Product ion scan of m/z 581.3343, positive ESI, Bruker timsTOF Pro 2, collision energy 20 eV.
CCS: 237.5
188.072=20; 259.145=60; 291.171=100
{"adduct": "[2M+H]+", "formula": "C16H22N2O3", "precursor_ion": "C32H45N4O6+", "smiles": "c1cccc(COC)c1NC(=O)C1CC(=O)N(C(C)C)C1", "name": "N-[2-(methoxymethyl)phenyl]-5-oxo-1-(propan-2-yl)pyrrolidine-3-carboxamide"}
